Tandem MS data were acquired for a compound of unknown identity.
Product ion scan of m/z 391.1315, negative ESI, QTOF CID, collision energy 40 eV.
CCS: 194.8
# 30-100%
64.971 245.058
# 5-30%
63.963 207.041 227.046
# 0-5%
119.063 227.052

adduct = [M-H]-
formula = C17H23F3N2O3S
groups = tertiary amine, sulfonamide, benzene ring, piperidine, trifluoromethyl
smiles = O=S(=O)(CCc1ccc2c(c1)CCO2)NC1CCN(CC(F)(F)F)CC1
